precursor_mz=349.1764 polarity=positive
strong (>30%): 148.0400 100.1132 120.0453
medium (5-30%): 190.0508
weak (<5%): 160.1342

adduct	[M+H]+
neutral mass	348.1685
formula	C18H24N2O5
rdbe	8
smiles	N1C(=O)C(CC(=O)N(C)C(CC(C)C)C(=O)OC)Oc2ccccc21
instrument	Bruker timsTOF Pro 2
collision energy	40 eV
ccs	185.7
